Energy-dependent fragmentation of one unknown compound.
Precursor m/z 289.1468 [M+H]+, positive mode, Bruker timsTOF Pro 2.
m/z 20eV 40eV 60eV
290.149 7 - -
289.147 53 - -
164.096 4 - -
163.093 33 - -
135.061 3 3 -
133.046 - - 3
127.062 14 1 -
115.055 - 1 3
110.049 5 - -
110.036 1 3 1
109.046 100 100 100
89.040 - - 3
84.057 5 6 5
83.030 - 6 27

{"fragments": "163.093 C11H12F+, 127.062 C4H7N4O+, 109.046 C7H6F+", "formula": "C15H17FN4O", "smiles": "Cn1ncnc1C(=O)NCC1(c2cccc(F)c2)CCC1"}
